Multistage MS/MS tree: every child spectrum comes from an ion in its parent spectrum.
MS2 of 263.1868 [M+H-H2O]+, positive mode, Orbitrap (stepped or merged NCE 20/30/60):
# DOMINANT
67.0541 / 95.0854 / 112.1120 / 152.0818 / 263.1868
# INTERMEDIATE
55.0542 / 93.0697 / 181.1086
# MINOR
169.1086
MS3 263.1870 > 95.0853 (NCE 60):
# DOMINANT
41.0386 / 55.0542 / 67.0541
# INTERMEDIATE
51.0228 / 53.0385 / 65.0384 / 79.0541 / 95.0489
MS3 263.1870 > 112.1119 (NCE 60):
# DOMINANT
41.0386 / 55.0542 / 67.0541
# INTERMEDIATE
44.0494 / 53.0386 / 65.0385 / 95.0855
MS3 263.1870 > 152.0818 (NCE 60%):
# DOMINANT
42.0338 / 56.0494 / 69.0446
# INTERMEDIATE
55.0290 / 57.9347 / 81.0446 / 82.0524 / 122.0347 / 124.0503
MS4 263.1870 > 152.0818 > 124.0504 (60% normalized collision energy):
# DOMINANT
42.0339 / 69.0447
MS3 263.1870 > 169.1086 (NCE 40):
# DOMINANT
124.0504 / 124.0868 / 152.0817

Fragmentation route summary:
C14H23N4O+ -(C7H12N4O)-> C7H11+
C14H23N4O+ -(C7H9N3O)-> C7H14N+
C14H23N4O+ -(C7H13N)-> C7H10N3O+ -(C2H4)-> C5H6N3O+
C14H23N4O+ -(C7H10)-> C7H13N4O+
formula	C14H24N4O2
smiles	CCc1nn(C)cc1NC(=O)NCC1(O)CCCCC1
